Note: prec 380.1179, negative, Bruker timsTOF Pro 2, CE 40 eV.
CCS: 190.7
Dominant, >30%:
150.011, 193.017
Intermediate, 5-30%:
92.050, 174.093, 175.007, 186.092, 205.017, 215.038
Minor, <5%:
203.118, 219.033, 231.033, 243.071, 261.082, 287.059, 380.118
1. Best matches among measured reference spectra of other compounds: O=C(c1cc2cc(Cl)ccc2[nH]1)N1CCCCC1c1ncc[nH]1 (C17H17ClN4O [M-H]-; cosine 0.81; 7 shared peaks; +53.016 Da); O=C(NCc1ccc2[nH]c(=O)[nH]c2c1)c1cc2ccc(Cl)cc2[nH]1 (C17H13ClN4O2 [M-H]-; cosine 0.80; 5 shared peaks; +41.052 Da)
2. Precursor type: [M-H]-
3. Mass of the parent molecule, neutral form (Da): 381.1244
4. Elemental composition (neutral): C21H20ClN3O2
5. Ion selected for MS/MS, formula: C21H19ClN3O2-
6. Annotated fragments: 205.017 C10H6ClN2O-, 193.017 C9H6ClN2O-, 175.007 C9H4ClN2-, 150.011 C8H5ClN-, 92.050 C6H6N-
7. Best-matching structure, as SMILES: O=C(Nc1ccccc1)C1CCCN(C(=O)c2cc3cc(Cl)ccc3[nH]2)C1
